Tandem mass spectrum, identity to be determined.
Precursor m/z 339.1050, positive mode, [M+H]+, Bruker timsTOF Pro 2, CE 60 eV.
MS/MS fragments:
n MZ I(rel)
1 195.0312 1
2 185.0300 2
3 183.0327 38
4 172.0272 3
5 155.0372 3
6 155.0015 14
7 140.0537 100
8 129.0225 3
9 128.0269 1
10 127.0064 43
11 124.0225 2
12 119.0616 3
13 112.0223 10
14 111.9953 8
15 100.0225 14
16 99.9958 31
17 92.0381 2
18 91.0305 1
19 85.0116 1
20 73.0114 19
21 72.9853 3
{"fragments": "183.0327 C8H8ClN2O+; 140.0537 C7H10NS+; 127.0064 C5H4ClN2+; 111.9953 C5H3ClN+; 100.0225 C4H6NS+", "formula": "C15H19ClN4OS", "smiles": "CCNc1ncc(C(=O)NC(C)(C)c2ncc(C)s2)cc1Cl"}
